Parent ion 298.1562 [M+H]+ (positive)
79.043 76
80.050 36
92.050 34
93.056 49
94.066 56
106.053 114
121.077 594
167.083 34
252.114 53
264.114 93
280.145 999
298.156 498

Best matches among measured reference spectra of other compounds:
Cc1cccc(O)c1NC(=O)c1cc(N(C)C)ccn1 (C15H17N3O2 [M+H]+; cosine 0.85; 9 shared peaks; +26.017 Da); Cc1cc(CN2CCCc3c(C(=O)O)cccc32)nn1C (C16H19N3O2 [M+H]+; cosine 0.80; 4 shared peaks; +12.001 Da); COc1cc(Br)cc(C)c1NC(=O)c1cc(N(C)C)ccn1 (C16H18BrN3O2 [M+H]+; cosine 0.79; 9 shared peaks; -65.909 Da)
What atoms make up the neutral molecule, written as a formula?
C17H19N3O2
Exercise: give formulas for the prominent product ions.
280.145 C17H18N3O+; 121.077 C7H9N2+; 106.053 C6H6N2+
Functional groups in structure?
amide; phenol; benzene ring; pyridine
Q: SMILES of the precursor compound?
CN(C)c1ccnc(C(=O)N2CCCc3cccc(O)c32)c1
MS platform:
Bruker timsTOF Pro 2
Which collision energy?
20/40/60 eV combined
CCS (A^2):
165.2
